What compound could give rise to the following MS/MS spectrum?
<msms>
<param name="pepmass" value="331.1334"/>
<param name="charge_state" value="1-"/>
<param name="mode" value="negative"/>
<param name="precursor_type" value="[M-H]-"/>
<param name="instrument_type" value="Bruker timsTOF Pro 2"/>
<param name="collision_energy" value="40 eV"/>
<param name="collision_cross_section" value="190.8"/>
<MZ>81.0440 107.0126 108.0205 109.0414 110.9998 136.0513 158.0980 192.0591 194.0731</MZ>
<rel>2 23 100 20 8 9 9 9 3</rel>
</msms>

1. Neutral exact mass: 332.1404
2. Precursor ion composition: C17H20ClN4O-
3. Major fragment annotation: 192.0591 C11H11ClN-; 158.0980 C11H12N-; 136.0513 C6H6N3O-; 110.9998 C6H4Cl-; 109.0414 C5H5N2O-; 108.0205 C4H2N3O-
4. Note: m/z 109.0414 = C5H5N2O-
5. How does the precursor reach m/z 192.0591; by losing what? C6H9N3O
6. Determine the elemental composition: C17H21ClN4O
7. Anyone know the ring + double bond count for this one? 9
8. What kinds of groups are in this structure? urea; benzene ring; piperidine; pyrazole; aryl chloride
9. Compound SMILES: CCn1cc(NC(=O)N2CCC(c3ccc(Cl)cc3)CC2)cn1
